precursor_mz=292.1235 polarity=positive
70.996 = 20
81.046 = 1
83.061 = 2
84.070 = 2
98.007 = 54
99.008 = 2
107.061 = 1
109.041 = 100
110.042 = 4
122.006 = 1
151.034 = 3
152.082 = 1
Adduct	[M+H]+
Candidate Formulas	C13H17N5OS (+2.9 ppm), C7H19F2N5O3S (-5.0 ppm), C9H17N5O6 (-5.7 ppm), C15H18ClN3O (+8.2 ppm); 26 CHNOPSFCl formulas within 10 ppm
Formula	C13H17N5OS
Smiles	Cn1nccc1C(=O)N1CCN(Cc2cscn2)CC1
Instrument	Bruker timsTOF Pro 2
Collision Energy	60 eV
Ccs	170.2
